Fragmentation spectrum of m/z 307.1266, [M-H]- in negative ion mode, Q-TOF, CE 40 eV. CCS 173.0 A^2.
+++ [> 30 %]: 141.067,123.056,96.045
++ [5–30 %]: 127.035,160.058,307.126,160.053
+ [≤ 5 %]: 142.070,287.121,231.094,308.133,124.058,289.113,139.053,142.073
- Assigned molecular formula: C16H18F2N2O2
- Peak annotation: 141.067 C6H9N2O2-, 123.056 C6H7N2O-, 96.045 C5H6NO-
- Predicted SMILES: O=C1CCCC(C(=O)NC2CCCc3c(F)cc(F)cc32)N1
